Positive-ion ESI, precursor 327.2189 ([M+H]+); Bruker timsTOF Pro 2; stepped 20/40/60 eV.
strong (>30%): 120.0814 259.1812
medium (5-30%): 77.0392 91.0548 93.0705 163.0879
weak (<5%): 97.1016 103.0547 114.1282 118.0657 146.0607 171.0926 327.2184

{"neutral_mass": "326.2107", "formula": "C19H26N4O", "rdbe": "9", "groups": "urea, benzene ring, pyrazole", "smiles": "CC1(C)CCCC1NC(=O)NCc1ccc(Cn2cccn2)cc1"}
